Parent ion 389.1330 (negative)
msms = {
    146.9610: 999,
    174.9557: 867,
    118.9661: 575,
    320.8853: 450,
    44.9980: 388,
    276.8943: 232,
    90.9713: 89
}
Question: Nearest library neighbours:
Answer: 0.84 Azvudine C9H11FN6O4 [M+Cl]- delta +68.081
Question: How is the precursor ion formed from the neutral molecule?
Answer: [M-H]-
Question: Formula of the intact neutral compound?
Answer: C15H18N8O5
Question: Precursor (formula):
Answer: C15H17N8O5-
Question: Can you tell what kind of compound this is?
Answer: Nucleosides, nucleotides, and analogues / Purine nucleosides
Question: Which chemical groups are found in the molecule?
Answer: amide, alcohol, imidazole, pyrazole, pyrimidine
Question: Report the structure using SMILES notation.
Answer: CNC(=O)c1cnn(-c2nc(N)c3ncn(C4OC(CO)C(O)C4O)c3n2)c1
Question: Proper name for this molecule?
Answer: Regadenoson
Question: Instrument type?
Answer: Orbitrap ID-X, MSn scans merged into one pseudo-MS2
Question: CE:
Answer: NCE 15/20/40/60 merged
